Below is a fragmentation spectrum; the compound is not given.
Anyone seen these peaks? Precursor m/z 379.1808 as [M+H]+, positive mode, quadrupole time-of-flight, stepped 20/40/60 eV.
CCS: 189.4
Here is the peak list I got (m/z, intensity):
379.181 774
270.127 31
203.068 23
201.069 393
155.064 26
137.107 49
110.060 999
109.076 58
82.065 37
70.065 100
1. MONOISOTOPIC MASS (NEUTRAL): 378.1726
2. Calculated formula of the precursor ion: C18H27N4O3S+
3. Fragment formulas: 270.127 C12H20N3O2S+, 201.069 C8H13N2O2S+, 137.107 C8H13N2+, 110.060 C6H8NO+, 109.076 C6H9N2+, 82.065 C5H8N+, 70.065 C4H8N+
4. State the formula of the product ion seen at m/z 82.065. C5H8N+
5. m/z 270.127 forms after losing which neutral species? C6H7NO
6. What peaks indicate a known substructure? 70.065 = pyrrolinium (proline/pyrrolidine immonium)
7. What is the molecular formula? C18H26N4O3S
8. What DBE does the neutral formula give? 8
9. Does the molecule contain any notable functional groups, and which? sulfonamide, pyridine, pyrrolidine, pyrazole
10. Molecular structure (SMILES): CCc1nn(C)c(CC)c1S(=O)(=O)N1CCC(Oc2cccnc2C)C1
